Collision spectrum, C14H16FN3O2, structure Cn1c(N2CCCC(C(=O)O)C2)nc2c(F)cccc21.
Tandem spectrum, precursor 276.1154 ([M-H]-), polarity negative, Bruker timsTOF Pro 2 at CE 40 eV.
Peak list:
135.036 (5, C7H4FN2-), 149.040 (32), 162.048 (14, C8H5FN3-), 164.063 (100, C8H7FN3-), 232.125 (47, C13H15FN3-)
CCS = 166.6
